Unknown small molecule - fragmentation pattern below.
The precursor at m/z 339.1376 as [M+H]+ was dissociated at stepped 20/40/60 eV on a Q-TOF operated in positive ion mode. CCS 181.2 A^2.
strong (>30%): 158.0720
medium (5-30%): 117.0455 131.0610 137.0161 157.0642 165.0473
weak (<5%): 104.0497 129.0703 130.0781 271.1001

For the [M+H]+ case the neutral comes to 339.1376 - 1.0073 = 338.1303 Da.
Elemental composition C19H19ClN4 (+1.5 ppm, RDBE 12), picked from 67 formulas within 10 ppm.
What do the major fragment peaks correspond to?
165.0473 C10H10Cl+, loss of C9H10N4
158.0720 C9H8N3+, loss of C10H12ClN
157.0642 C9H7N3+, loss of C10H13ClN
137.0161 C8H6Cl+, loss of C11H14N4
131.0610 C8H7N2+, loss of C11H13ClN2
130.0781 C10H10+, loss of C9H10ClN4
117.0455 C7H5N2+, loss of C12H15ClN2
The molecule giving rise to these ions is Clc1ccc(C2(CNC(c3cccnc3)c3ncc[nH]3)CC2)cc1 (C19H19ClN4).
